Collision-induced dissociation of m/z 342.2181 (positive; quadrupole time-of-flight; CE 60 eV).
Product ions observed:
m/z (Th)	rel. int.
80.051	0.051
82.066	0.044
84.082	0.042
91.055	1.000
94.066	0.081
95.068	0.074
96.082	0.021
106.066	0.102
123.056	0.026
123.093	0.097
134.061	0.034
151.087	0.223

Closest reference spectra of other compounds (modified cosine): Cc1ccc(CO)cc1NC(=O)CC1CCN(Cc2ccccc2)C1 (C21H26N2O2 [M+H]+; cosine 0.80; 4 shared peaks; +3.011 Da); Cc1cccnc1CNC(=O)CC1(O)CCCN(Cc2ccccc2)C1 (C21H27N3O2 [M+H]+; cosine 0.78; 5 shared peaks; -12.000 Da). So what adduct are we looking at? [M+H]+. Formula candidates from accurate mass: C20H27N3O2 (+1.5 ppm), C10H28FN9OS (-3.9 ppm), C13H24FN9O (+6.0 ppm), C15H25F2N7 (-9.2 ppm); 29 CHNOPSFCl formulas within 10 ppm. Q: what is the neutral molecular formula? C20H27N3O2. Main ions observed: 151.087 C8H11N2O+, 106.066 C7H8N+, 91.055 C7H7+. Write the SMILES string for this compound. CC(C)CN(Cc1ccccc1)C(=O)c1cc(C2CCNCC2)no1.
